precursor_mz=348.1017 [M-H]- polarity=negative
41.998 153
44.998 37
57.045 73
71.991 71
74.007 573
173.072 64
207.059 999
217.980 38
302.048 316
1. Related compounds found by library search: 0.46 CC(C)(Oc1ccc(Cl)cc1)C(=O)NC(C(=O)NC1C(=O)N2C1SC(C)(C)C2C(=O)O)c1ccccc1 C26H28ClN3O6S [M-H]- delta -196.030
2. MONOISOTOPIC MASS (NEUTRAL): 349.1096
3. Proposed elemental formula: C16H19N3O4S
4. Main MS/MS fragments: 302.048 C15H12NO4S-, 207.059 C10H11N2OS-, 173.072 C10H9N2O-, 74.007 C2H4NS-, 71.991 C2H2NS-, 57.045 C2H5N2-, 44.998 CHO2-, 41.998 CNO-
5. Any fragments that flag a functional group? 41.998 = cyanate
6. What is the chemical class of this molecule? Lactams / Beta lactams
7. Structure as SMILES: N12C(=O)C(NC(=O)C(N)c3ccccc3)C1SC(C)(C)C2C(=O)O
8. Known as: Ampicillin
9. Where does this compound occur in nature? Streptomyces niveus, Streptomyces koyangensis, Streptomyces hygroscopicus, Streptomyces albidoflavus
10. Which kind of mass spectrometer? Orbitrap ID-X, MSn scans merged into one pseudo-MS2
11. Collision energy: merged NCE 15/20/40/60
